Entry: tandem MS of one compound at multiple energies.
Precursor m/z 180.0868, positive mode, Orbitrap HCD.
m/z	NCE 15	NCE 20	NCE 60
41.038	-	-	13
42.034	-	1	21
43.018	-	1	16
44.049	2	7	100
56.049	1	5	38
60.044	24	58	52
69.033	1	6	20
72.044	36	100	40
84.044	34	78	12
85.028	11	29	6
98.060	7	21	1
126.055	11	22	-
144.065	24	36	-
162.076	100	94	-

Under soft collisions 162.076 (C6H12NO4+) leads; under hard collisions 44.049 (C2H6N+) leads.
Adduct: [M+H]+
Formula: C6H13NO5
Np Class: Carbohydrates / Aminosugars and aminoglycosides / Aminosugars
Name: (2R,3R,4S,5R)-2-amino-3,4,5,6-tetrahydroxyhexanal
Smiles: NC(C=O)C(O)C(O)C(O)CO
Reported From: Escherichia coli
